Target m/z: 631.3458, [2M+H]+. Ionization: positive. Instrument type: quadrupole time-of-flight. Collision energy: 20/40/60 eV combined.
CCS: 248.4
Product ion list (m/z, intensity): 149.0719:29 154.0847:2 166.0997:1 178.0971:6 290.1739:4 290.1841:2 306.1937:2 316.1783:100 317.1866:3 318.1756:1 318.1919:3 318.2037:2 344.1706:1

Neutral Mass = 315.1695
Fragments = 316.1783 C16H22N5O2+; 178.0971 C9H12N3O+; 149.0719 C8H9N2O+
Formula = C16H21N5O2
Smiles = c1(C2OCCC2CNC(=O)c2cnccc2N(C)C)cn[nH]c1
